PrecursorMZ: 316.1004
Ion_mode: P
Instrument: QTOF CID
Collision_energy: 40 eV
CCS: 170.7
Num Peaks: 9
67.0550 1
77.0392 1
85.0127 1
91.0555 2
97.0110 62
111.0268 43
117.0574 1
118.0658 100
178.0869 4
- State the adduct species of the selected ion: [M+H]+
- Formula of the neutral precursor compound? C17H17NO3S
- List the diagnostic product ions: 91.0555 = benzyl/tropylium
- Resolved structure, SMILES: s1ccc(CCC(=O)N2CC(C(=O)OC)c3ccccc32)c1
- Name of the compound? methyl 1-[3-(thiophen-3-yl)propanoyl]-2,3-dihydro-1H-indole-3-carboxylate
